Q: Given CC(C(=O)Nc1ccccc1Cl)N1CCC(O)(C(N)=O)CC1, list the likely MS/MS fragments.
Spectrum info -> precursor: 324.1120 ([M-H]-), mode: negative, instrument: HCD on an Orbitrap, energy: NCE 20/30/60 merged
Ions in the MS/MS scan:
69.0341 ... 87
90.0343 ... 106
96.0450 ... 94
122.0240 ... 78
126.0111 ... 492
153.1030 ... 55
168.0654 ... 58
169.0979 ... 118
197.0482 ... 303
197.0926 ... 429
214.0175 ... 125
324.1121 ... 1000
